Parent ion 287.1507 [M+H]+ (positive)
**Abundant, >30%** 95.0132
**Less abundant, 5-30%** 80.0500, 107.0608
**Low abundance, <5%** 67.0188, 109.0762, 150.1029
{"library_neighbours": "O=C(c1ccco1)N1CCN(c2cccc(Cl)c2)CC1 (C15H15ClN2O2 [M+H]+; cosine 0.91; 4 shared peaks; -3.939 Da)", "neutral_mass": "286.1430", "candidate_formulas": "C15H18N4O2 (+1.6 ppm), C11H23FO7 (+2.2 ppm), C12H19FN4O3 (-2.4 ppm), C14H22O6 (+6.2 ppm); 23 CHNOPSFCl formulas within 10 ppm", "formula": "C15H18N4O2", "fragments": "107.0608 C6H7N2+, 95.0132 C5H3O2+, 80.0500 C5H6N+", "groups": "amide; piperazine; furan", "smiles": "Cc1cnc(C)c(N2CCN(C(=O)c3ccco3)CC2)n1", "instrument": "Bruker timsTOF Pro 2", "collision_energy": "60 eV", "ccs": "159.9"}
